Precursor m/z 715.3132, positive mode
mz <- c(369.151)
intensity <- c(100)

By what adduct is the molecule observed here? [2M+Na]+. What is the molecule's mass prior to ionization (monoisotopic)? 346.1617. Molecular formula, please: C15H21F3N4O2. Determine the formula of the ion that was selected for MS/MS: C30H42F6N8NaO4+. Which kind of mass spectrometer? Bruker timsTOF Pro 2. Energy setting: 40 eV. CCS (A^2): 263.9.
